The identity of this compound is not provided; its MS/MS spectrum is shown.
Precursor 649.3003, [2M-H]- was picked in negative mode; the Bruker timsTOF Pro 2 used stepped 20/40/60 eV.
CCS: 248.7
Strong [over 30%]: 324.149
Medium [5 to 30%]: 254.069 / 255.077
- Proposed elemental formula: C17H19N5O2
- Connectivity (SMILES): c1cc(OC2CCCC2)ccc1CNc1nc(=O)c2cn[nH]c2[nH]1
- Identified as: 6-({[4-(cyclopentyloxy)phenyl]methyl}amino)-1H,4H,7H-pyrazolo[3,4-d]pyrimidin-4-one
